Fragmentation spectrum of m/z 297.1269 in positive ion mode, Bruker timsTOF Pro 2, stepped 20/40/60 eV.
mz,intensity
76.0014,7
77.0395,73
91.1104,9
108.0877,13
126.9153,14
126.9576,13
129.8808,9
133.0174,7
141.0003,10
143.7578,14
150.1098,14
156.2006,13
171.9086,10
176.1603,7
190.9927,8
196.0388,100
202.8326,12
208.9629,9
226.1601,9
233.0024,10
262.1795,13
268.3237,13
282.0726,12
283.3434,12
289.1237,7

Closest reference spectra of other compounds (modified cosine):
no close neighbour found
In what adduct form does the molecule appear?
[M+H]+
Top-ranked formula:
C14H20N2O3S
Calculated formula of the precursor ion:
C14H21N2O3S+
Which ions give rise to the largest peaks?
141.0003 C6H5O2S+, 77.0395 C6H5+
Q: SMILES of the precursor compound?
CC(C)(C)NC(=O)C1CCN1S(=O)(=O)c1ccccc1
